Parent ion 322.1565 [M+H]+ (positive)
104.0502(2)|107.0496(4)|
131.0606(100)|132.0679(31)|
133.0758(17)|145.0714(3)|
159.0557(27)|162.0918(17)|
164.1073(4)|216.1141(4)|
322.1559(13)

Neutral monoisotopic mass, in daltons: 321.1477
Formulas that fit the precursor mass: C13H25Cl2N5 (+1.6 ppm), C19H19N3O2 (+4.7 ppm), C16H23ClF3N (+6.6 ppm); 32 CHNOPSFCl formulas within 10 ppm
Molecular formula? C19H19N3O2
Main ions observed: 216.1141 C12H14N3O+, 164.1073 C10H14NO+, 162.0918 C10H12NO+, 159.0557 C9H7N2O+, 133.0758 C8H9N2+, 132.0679 C8H8N2+, 131.0606 C8H7N2+, 107.0496 C7H7O+
Identify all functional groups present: amide, benzene ring, pyridine
Candidate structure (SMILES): CC1COc2ccccc2CN1C(=O)Cc1c[nH]c2ncccc12
MS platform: Bruker timsTOF Pro 2
Collision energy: 40 eV
